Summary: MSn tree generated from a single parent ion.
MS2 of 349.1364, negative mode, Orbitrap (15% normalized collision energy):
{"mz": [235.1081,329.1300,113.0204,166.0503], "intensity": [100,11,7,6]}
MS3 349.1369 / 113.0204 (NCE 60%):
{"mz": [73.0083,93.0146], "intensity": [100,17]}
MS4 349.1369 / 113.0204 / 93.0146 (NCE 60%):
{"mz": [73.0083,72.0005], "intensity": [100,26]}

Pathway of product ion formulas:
C18H19F2N2O3-, minus C12H16N2O3 gives C6H3F2-, minus FH gives C6H2F-
Anyone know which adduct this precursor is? [M-H]-. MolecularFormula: C18H20F2N2O3. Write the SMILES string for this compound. OC(c1c(F)cccc1F)C(CC)NC(=O)c1cc(CC)[nH]c(=O)c1.
